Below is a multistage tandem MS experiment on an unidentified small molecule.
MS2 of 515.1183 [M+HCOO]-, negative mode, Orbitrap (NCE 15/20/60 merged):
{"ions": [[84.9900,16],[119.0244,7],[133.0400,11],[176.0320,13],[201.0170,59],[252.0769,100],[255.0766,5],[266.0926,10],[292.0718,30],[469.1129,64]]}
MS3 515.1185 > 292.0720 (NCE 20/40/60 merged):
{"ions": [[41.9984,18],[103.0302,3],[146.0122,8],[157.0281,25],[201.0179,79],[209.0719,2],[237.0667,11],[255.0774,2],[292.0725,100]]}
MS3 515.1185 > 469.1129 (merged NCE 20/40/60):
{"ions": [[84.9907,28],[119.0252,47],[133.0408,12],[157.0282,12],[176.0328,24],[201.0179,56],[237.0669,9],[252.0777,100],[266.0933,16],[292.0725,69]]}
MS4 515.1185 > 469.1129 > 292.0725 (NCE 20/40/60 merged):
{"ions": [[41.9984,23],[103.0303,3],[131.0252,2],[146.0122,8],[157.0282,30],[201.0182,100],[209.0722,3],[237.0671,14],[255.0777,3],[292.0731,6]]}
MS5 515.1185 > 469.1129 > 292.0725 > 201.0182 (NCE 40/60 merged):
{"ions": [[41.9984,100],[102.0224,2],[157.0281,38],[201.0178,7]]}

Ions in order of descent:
C24H18F3N4O6- -(C8H8F3NO3)-> C16H10N3O3-
C24H18F3N4O6- -(CH2O2)-> C23H16F3N4O4- -(C7H6F3NO)-> C16H10N3O3- -(C7H7)-> C9H3N3O3-
Formula	C23H17F3N4O4
Smiles	O=C(Cn1c(=O)n(Cc2ccccc2)c(=O)c2ncccc21)Nc1ccc(OC(F)(F)F)cc1
